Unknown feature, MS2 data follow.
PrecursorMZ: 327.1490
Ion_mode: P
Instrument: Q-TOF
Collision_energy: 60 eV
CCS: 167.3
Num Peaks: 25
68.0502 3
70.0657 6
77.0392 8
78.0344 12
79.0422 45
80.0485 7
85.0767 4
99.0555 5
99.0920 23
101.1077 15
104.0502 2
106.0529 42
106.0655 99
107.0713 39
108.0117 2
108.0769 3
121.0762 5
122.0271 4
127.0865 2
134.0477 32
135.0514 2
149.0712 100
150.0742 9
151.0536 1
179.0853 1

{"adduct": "[M+H]+", "formula": "C14H22N4O3S", "smiles": "CC(NC(=O)N1CCCN(S(C)(=O)=O)CC1)c1cccnc1", "name": "4-methanesulfonyl-N-[1-(pyridin-3-yl)ethyl]-1,4-diazepane-1-carboxamide"}
